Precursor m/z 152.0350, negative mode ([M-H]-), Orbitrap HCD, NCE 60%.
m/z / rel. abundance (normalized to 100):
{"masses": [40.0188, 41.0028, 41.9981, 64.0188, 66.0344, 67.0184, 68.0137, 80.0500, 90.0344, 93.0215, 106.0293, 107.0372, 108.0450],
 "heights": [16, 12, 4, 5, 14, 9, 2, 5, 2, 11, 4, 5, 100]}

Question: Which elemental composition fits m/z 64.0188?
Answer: C4H2N-
Question: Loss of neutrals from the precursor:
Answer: CO2 (carbon dioxide) to 108.0450
Question: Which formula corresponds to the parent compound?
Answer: C7H7NO3
Question: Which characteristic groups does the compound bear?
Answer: carboxylic acid, pyridine
Question: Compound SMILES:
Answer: Cc1cc[nH]c(=O)c1C(=O)O
